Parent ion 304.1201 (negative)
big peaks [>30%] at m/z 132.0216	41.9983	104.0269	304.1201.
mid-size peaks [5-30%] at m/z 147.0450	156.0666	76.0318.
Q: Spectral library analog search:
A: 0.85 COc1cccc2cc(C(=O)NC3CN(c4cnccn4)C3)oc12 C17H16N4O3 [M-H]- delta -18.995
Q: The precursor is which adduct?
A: [M-H]-
Q: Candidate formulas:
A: C11H22F3NO3S (+0.4 ppm), C17H23NS2 (+0.6 ppm), C16H19NO5 (+3.5 ppm); 16 CHNOPSFCl formulas within 5 ppm
Q: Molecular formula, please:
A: C16H19NO5
Q: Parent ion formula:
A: C16H18NO5-
Q: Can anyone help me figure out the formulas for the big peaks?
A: 156.0666 C7H10NO3-; 147.0450 C9H7O2-; 132.0216 C8H4O2-; 104.0269 C7H4O-; 41.9983 CNO-
Q: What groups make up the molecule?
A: amide, alcohol, methoxy, benzene ring, furan
Q: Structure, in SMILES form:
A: COc1cccc2cc(C(=O)NCC3(O)CCOCC3)oc12
Q: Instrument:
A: Orbitrap ID-X, MSn scans merged into one pseudo-MS2
Q: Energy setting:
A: merged NCE 20/30/40/60
